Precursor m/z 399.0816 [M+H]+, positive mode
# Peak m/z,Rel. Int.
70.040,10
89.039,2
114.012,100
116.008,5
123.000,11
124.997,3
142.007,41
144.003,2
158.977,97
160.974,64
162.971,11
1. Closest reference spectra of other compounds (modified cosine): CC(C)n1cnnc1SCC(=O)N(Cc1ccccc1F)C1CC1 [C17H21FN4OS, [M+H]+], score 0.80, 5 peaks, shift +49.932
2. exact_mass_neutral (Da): 398.0735
3. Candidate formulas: C17H20Cl2N4OS (+2.1 ppm), C16H25ClFO2PS2 (+9.3 ppm), C17H23Cl2F2O2P (-9.4 ppm); 233 CHNOPSFCl formulas within 10 ppm
4. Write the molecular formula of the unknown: C17H20Cl2N4OS
5. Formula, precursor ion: C17H21Cl2N4OS+
6. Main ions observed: 158.977 C7H5Cl2+, 142.007 C4H4N3OS+, 123.000 C7H4Cl+, 114.012 C3H4N3S+, 70.040 C2H4N3+
7. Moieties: amide; thioether; benzene ring; aryl chloride
8. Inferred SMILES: CC(C)n1cnnc1SCC(=O)N(Cc1ccc(Cl)c(Cl)c1)C1CC1
9. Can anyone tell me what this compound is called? N-cyclopropyl-N-[(3,4-dichlorophenyl)methyl]-2-{[4-(propan-2-yl)-4H-1,2,4-triazol-3-yl]sulfanyl}acetamide
10. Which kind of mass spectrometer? Bruker timsTOF Pro 2
11. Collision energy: 60 eV
12. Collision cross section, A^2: 185.8
